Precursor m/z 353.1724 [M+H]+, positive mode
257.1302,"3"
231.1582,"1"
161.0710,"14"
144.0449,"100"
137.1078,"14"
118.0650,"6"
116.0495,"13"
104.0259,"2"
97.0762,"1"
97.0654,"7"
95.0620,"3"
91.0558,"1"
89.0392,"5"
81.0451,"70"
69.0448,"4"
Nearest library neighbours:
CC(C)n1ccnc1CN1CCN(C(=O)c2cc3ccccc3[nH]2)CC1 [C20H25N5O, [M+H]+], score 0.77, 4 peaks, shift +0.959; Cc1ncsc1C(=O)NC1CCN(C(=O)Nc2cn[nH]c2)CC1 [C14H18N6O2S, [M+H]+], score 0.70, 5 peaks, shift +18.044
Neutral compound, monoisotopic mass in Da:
352.1648
What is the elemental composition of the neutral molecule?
C18H20N6O2
Key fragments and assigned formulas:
161.0710 C9H9N2O+, 144.0449 C9H6NO+, 137.1078 C8H13N2+, 116.0495 C8H6N+, 81.0451 C4H5N2+
Suggested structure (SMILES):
O=C(NC1CC(Cn2ccnc2)CC1O)c1ccc(-n2ccnn2)cc1
Instrument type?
Bruker timsTOF Pro 2
Energy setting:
40 eV
Collision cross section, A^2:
194.2
